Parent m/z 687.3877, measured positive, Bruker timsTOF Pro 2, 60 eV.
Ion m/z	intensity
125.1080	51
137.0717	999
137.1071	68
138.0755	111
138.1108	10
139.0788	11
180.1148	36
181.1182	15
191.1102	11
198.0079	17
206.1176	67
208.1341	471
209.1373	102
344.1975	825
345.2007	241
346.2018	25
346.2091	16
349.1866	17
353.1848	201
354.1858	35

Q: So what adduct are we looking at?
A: [2M+H]+
Q: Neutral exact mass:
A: 343.1896
Q: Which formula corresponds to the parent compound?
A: C19H25N3O3
Q: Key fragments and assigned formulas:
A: 344.1975 C19H26N3O3+; 208.1341 C12H18NO2+; 137.0717 C7H9N2O+
Q: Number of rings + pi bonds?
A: 9
Q: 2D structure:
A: COc1cc2c(cc1OC)CCN(C(=O)c1cc(C(C)C)[nH]n1)CC2
